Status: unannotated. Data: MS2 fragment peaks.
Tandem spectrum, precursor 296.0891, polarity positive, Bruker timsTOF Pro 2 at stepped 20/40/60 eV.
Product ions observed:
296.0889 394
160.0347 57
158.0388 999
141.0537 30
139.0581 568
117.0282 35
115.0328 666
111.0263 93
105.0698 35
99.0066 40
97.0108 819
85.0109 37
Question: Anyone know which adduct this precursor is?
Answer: [M+H]+
Question: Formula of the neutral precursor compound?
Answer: C13H17N3OS2
Question: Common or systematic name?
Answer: 4-ethyl-N-[2-methyl-1-(thiophen-2-yl)propyl]-1,2,3-thiadiazole-5-carboxamide
Question: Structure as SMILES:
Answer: CCc1nnsc1C(=O)NC(c1cccs1)C(C)C
